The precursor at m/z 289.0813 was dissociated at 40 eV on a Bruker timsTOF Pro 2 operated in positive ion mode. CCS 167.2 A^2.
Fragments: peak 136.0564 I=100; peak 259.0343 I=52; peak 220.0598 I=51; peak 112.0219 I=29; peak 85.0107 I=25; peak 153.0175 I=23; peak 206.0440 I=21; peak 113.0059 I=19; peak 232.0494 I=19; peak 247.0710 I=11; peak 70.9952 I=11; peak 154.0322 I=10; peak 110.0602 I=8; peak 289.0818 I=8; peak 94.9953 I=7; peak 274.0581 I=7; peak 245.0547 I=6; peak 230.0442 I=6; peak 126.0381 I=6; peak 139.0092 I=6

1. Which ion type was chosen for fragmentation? [M+H]+
2. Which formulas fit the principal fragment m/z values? 259.0343 C13H8FN2OS+, 247.0710 C13H12FN2S+, 232.0494 C12H9FN2S+
3. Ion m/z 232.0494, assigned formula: C12H9FN2S+
4. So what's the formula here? C15H13FN2OS
5. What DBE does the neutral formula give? 10
6. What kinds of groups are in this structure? benzene ring, thiazole, aryl fluoride
7. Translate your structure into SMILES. Cc1cc(-c2nc(-c3c(C)noc3C)cs2)ccc1F
